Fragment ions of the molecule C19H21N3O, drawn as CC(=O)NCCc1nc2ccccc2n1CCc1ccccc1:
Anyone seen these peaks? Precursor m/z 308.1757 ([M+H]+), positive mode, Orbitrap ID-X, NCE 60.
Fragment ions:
79.0538/5,
103.0538/5,
105.0694/100,
145.0756/5,
237.1386/3,
249.1386/9
